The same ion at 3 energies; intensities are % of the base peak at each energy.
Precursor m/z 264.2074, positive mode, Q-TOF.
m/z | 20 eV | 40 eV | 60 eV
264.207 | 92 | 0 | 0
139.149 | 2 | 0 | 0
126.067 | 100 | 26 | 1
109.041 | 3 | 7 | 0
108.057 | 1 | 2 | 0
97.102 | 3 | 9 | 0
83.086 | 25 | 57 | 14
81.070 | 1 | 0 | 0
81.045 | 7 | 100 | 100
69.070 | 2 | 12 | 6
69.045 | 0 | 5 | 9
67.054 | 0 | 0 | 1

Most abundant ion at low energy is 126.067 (C5H8N3O+); at high energy it is 81.045 (C4H5N2+).
{"adduct": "[M+H]+", "fragments": "126.067 C5H8N3O+, 83.086 C6H11+, 81.045 C4H5N2+, 69.070 C5H9+", "formula": "C15H25N3O", "smiles": "CC1(C)CC(NC(=O)Cn2cccn2)CC(C)(C)C1"}
